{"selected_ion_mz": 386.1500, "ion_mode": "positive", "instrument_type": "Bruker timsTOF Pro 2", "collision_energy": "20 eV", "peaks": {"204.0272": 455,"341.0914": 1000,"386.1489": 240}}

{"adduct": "[M+H]+", "candidate_formulas": "C14H29FN3O2PS2 (+1.1 ppm), C18H19F4N3O2 (+3.6 ppm), C15H23F4N3O2S (-5.2 ppm), C11H16F5N9O (+7.6 ppm), C19H23N5S2 (+8.4 ppm); 106 CHNOPSFCl formulas within 10 ppm", "formula": "C18H19F4N3O2", "neutral_losses": "C2H7N (dimethylamine or ethylamine) to 341.0914", "smiles": "CN(C)C(CNC(=O)c1ccc(OCC(F)(F)F)nc1)c1cccc(F)c1"}
